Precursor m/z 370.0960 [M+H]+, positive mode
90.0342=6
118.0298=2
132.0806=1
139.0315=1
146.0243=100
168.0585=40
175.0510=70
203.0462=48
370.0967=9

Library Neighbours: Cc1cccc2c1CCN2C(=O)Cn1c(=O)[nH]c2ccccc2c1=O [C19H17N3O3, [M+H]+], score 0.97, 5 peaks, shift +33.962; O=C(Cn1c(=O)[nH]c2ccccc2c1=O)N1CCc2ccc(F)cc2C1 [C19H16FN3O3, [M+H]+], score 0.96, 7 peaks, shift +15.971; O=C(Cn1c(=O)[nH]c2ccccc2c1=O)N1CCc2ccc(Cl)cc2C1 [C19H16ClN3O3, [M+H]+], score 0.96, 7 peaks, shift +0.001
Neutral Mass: 369.0880
Formula: C19H16ClN3O3
Fragments: 175.0510 C9H7N2O2+, 168.0585 C9H11ClN+, 146.0243 C8H4NO2+
Smiles: c1cccc2c(=O)n(CC(=O)N3CCc4c(Cl)cccc4C3)c(=O)[nH]c12
Instrument: Bruker timsTOF Pro 2
Collision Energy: 20/40/60 eV combined
Ccs: 183.7
